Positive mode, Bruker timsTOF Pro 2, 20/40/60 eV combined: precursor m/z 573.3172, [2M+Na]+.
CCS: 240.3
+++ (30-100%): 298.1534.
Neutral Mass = 275.1634
Formula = C15H21N3O2
Fragments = 298.1534 C15H21N3NaO2+
